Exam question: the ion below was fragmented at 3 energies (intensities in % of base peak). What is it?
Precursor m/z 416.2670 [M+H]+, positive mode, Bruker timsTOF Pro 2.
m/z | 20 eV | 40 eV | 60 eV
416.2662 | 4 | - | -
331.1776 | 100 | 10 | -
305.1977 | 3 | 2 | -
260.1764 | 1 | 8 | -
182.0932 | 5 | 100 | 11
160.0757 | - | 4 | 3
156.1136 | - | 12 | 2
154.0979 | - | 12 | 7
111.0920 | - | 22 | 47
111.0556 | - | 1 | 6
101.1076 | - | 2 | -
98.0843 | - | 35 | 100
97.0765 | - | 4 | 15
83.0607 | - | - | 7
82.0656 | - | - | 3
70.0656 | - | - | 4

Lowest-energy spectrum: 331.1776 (C17H23N4O3+) on top. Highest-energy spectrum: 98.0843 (C5H10N2+) on top.
fragments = 331.1776 C17H23N4O3+, 182.0932 C8H12N3O2+, 156.1136 C7H14N3O+, 154.0979 C7H12N3O+, 111.0920 C6H11N2+, 98.0843 C5H10N2+, 97.0765 C5H9N2+
formula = C22H33N5O3
smiles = Cc1cccc(NC(=O)CN2CCN(CC(=O)NC(=O)NC3CCCC3)CC2)c1C
